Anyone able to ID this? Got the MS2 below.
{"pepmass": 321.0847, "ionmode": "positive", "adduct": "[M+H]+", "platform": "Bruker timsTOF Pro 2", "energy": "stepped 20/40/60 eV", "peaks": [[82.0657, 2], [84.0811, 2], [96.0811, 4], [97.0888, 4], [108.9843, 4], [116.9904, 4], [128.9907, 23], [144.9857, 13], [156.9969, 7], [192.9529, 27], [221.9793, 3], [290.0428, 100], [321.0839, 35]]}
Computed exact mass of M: 320.0762
What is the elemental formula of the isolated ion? C13H19ClFN2O2S+
Peak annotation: 290.0428 C12H14ClFNO2S+, 192.9529 C6H3ClFO2S+, 128.9907 C6H3ClF+
Which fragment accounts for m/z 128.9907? C6H3ClF+
Which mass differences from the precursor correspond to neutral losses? CH5N (methylamine) to 290.0428
Any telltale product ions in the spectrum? 84.0811 = tetrahydropyridinium (piperidine type)
Give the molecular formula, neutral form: C13H18ClFN2O2S
Number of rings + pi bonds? 5
Contained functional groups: secondary amine, sulfonamide, benzene ring, piperidine, aryl fluoride, aryl chloride
Proposed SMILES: CNCC1CCN(S(=O)(=O)c2ccc(F)cc2Cl)CC1
